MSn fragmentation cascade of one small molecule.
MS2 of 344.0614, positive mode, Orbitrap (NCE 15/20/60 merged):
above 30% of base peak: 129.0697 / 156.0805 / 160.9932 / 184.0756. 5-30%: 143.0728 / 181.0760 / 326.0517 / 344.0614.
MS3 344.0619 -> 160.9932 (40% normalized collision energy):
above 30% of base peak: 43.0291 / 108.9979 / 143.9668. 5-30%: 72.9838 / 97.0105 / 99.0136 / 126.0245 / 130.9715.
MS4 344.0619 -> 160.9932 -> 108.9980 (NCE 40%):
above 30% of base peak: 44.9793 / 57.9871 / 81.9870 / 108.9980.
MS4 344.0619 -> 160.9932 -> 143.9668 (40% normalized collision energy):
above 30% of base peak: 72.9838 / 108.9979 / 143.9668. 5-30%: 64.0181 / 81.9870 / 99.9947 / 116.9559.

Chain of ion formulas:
C17H15ClN3OS+ -(C12H9NO)-> C5H6ClN2S+ -(ClH3N)-> C5H3NS+
C17H15ClN3OS+ -(C12H9NO)-> C5H6ClN2S+ -(H3N)-> C5H3ClNS+
Question: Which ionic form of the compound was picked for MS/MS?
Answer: [M+H]+
Question: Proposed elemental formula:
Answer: C17H14ClN3OS
Question: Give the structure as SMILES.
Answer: O=C(CNc1cccc2ccccc12)NN=Cc1ccc(Cl)s1
